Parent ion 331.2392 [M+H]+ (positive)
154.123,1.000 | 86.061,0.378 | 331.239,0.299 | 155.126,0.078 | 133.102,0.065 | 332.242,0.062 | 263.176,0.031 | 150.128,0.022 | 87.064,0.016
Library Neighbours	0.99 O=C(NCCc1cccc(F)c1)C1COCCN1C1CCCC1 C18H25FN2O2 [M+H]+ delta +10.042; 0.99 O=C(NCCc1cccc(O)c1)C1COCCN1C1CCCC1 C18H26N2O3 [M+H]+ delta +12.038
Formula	C20H30N2O2
Precursor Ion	C20H31N2O2+
Fragments	263.176 C15H23N2O2+, 154.123 C9H16NO+, 133.102 C10H13+, 86.061 C4H8NO+
Smiles	Cc1cc(C)cc(CCNC(=O)C2COCCN2C2CCCC2)c1
Name	4-cyclopentyl-N-[2-(3,5-dimethylphenyl)ethyl]morpholine-3-carboxamide
Instrument	Bruker timsTOF Pro 2
Collision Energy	stepped 20/40/60 eV
Ccs	182.1
